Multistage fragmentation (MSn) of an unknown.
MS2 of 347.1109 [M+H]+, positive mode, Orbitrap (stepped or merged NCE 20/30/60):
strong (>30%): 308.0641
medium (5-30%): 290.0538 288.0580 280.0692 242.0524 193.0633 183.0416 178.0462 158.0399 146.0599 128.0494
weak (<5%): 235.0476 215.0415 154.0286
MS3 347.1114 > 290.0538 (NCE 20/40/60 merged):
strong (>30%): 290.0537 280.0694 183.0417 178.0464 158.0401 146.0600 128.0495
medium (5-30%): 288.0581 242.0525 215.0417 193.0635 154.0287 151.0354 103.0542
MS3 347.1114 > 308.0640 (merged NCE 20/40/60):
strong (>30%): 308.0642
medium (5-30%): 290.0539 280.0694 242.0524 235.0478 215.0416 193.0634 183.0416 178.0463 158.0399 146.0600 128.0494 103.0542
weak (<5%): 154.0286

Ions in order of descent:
C17H14F3N4O+ -(C3H7N)-> C14H7F3N3O+
C17H14F3N4O+ -(FH6N)-> C17H8F2N3O+
Assigned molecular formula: C17H13F3N4O. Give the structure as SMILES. C(=O)(NCC=C)c1cnn2c(C(F)(F)F)cc(-c3ccccc3)nc12.
